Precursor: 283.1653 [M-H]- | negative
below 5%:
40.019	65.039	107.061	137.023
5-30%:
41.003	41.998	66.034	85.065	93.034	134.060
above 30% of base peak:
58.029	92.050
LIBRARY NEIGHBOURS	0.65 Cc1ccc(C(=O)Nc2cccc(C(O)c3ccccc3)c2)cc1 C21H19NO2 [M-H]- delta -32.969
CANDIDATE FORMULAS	C9H25ClN6O2 (-0.6 ppm), C13H27F2O2P (+3.2 ppm), C14H24N2O4 (-3.6 ppm); 8 CHNOPSFCl formulas within 5 ppm
FORMULA	C14H24N2O4
PRECURSOR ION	C14H23N2O4-
CLASS	Amino acids, peptides, and analogues
SMILES	C1(N)CC(C(=O)O)=CC(OC(CC)CC)C1NC(C)=O
NAME	Oseltamivir acid
INSTRUMENT	Orbitrap ID-X
COLLISION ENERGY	NCE 60%
